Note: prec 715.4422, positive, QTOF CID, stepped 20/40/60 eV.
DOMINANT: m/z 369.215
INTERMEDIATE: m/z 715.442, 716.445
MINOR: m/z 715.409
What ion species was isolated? [2M+Na]+
Which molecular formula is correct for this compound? C20H30N2O3
Fragment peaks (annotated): 369.215 C20H30N2NaO3+
